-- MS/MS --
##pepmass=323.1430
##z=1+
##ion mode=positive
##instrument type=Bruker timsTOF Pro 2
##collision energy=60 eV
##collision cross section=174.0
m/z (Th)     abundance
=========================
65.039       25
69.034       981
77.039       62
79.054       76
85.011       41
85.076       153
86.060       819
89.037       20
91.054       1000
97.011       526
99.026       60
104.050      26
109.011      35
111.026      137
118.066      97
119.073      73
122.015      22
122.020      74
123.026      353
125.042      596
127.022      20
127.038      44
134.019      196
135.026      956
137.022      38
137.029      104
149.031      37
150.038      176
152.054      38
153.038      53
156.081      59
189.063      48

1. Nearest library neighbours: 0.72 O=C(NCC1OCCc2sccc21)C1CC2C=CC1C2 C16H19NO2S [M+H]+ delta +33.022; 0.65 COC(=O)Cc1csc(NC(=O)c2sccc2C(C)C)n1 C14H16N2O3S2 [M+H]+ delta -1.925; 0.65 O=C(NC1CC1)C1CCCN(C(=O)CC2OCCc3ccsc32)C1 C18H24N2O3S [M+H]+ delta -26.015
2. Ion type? [M+H]+
3. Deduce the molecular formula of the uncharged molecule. C16H22N2O3S
4. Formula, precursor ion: C16H23N2O3S+
5. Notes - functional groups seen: amide; thiophene
6. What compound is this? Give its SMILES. O=C(CCCNC(=O)C1CC1)NCC1OCCc2sccc21
